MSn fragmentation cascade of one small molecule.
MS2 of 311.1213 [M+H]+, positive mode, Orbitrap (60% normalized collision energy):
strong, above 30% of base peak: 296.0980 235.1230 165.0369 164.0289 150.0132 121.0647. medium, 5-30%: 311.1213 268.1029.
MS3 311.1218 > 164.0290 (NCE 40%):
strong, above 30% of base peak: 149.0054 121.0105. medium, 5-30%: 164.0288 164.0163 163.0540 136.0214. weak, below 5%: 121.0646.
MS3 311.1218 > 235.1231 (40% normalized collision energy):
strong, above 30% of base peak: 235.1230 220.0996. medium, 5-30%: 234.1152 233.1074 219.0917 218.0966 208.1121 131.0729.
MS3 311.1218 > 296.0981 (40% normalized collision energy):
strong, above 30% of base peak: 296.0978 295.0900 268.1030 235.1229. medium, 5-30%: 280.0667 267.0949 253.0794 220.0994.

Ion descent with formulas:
C18H19N2OS+ -(CH3)-> C17H16N2OS+
formula	C18H18N2OS
smiles	COc1ccc(-c2csc(Nc3cccc(C)c3C)n2)cc1
